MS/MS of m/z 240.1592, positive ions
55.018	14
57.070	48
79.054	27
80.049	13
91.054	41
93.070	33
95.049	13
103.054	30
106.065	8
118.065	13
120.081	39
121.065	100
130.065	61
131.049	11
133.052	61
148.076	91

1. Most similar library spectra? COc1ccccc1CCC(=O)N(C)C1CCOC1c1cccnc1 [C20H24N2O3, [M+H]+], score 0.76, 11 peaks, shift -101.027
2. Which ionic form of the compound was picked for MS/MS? [M+H]+
3. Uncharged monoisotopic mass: 239.1521
4. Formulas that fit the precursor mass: C11H23F2NS (0.0 ppm), C13H21NO3 (-0.9 ppm), C8H22ClN5O (+2.7 ppm), C7H22N5O2P (+3.4 ppm), C6H21N7OS (-3.8 ppm)
5. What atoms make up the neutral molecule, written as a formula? C13H21NO3
6. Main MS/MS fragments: 148.076 C9H10NO+; 130.065 C9H8N+; 121.065 C8H9O+
7. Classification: Benzenoids > Benzene and substituted derivatives > Benzyl alcohols
8. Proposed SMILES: CC(C)(C)NCC(O)c1ccc(O)c(CO)c1
9. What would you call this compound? Salbutamol
10. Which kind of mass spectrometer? Orbitrap ID-X
11. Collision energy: 60% (normalized)
